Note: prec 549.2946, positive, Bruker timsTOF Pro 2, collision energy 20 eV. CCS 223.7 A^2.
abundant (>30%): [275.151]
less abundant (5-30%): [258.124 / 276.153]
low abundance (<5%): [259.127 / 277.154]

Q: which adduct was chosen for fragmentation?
[2M+H]+
What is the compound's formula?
C14H18N4O2
Give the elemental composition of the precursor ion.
C28H37N8O4+
Formula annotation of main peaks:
275.151 C14H19N4O2+, 258.124 C14H16N3O2+
Q: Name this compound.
2,2-dimethyl-3-(2-{1H-pyrrolo[2,3-b]pyridin-3-yl}acetamido)propanamide
Best-matching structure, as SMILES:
c1ccc2c(CC(=O)NCC(C)(C)C(N)=O)c[nH]c2n1
